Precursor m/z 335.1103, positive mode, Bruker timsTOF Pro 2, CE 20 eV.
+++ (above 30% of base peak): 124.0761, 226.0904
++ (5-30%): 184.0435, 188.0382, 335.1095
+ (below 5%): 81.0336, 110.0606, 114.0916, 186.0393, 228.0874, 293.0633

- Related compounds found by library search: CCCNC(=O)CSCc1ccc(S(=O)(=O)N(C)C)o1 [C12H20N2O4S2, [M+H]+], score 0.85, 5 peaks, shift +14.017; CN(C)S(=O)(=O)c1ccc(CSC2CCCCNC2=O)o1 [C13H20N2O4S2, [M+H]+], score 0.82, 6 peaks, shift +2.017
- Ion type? [M+H]+
- What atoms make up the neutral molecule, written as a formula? C13H22N2O4S2
- Annotated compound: 2-({[5-(dimethylsulfamoyl)furan-2-yl]methyl}sulfanyl)-N-methyl-N-(propan-2-yl)acetamide
- Structure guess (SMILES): CC(C)N(C)C(=O)CSCc1ccc(S(=O)(=O)N(C)C)o1
